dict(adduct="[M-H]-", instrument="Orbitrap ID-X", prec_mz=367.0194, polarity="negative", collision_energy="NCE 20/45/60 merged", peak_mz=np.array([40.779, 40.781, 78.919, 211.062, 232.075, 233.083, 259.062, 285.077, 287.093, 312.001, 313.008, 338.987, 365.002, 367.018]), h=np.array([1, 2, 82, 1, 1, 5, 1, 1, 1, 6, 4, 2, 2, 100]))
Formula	C17H13BrN4O
Fragments	313.008 C14H10BrN4-; 233.083 C14H9N4-; 78.919 Br-
Diagnostic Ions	78.919 = bromide
Np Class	Alkaloids; Anthranilic acid alkaloids
Smiles	c12ccc(NC(=O)C=C)cc1c(Nc1cccc(Br)c1)ncn2
